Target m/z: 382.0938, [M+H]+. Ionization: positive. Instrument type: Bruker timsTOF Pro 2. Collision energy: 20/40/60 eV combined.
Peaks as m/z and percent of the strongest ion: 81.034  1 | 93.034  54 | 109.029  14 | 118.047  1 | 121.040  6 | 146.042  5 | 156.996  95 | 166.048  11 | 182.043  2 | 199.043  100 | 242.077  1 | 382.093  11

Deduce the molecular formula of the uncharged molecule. C15H18F3NO5S. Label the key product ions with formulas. 166.048 C6H7F3NO+; 93.034 C6H5O+. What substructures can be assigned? carboxylic acid, sulfonamide, benzene ring, pyrrolidine, trifluoromethyl. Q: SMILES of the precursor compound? c1(S(=O)(=O)N2CCC(C(=O)O)(C(F)(F)F)C2)ccc(OC(C)C)cc1.
